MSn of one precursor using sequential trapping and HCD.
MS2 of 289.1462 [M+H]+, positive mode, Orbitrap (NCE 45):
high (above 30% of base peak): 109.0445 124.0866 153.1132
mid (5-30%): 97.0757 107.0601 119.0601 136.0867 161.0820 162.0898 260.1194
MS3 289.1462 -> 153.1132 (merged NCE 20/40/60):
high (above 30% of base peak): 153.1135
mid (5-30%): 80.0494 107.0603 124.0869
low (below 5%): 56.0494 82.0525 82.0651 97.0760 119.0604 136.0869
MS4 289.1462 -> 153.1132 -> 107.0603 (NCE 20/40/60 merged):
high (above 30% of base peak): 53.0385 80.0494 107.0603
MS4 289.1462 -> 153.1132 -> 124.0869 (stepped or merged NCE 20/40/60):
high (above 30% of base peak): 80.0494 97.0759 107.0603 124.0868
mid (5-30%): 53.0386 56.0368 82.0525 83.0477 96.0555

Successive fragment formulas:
C15H18FN4O+ -(C8H5FO)-> C7H13N4+ -(CH6N2)-> C6H7N2+
C15H18FN4O+ -(C8H5FO)-> C7H13N4+ -(CH3N)-> C6H10N3+
- Which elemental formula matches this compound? C15H17FN4O
- Structure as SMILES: O=C(Cc1cccc(F)c1)Nc1cn[nH]c1C1CCNC1
